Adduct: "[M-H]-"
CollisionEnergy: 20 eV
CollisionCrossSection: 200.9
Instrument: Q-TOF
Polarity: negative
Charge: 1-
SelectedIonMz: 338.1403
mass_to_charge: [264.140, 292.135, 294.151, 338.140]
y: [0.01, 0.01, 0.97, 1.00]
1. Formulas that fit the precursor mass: C20H21NO4 (+1.5 ppm), C15H30ClNOS2 (+5.4 ppm), C13H26FN3O2S2 (+7.5 ppm), C16H17N7O2 (+9.4 ppm); 46 CHNOPSFCl formulas within 10 ppm
2. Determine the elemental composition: C20H21NO4
3. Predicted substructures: carboxylic acid, amide, methoxy, benzene ring, piperidine
4. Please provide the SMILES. COc1cccc(C2CCN(C(=O)c3ccc(C(=O)O)cc3)CC2)c1
5. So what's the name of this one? 4-[4-(3-methoxyphenyl)piperidine-1-carbonyl]benzoic acid
